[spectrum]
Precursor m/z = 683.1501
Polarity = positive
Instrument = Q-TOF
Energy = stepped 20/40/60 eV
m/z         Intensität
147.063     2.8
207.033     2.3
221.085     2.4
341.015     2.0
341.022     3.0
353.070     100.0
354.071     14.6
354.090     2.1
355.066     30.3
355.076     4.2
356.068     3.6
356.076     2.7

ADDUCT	[2M+Na]+
NEUTRAL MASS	330.0805
FORMULA	C14H19ClN2O3S
NAME	2-[(2-chlorophenyl)methanesulfonamido]cyclohexane-1-carboxamide
SMILES	NC(=O)C1CCCCC1NS(=O)(=O)Cc1ccccc1Cl
